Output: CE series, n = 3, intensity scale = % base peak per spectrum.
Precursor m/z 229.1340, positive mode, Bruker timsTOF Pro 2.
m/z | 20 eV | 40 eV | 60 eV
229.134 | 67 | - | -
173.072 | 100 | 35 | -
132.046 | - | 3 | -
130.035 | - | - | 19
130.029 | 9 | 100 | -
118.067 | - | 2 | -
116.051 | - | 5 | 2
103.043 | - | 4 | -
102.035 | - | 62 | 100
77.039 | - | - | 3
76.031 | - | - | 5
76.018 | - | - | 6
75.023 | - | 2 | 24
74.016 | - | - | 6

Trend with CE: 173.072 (C10H9N2O+) dominant early, 102.035 (C7H4N+) dominant late.
Q: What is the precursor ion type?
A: [M+H-CH3OH]+
Q: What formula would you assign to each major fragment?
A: 173.072 C10H9N2O+, 130.029 C8H4NO+, 102.035 C7H4N+, 75.023 C6H3+
Q: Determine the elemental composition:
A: C15H20N2O2
Q: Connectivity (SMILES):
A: COCCN(CC(C)C)C(=O)c1cccc(C#N)c1
Q: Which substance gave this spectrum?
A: 3-cyano-N-(2-methoxyethyl)-N-(2-methylpropyl)benzamide
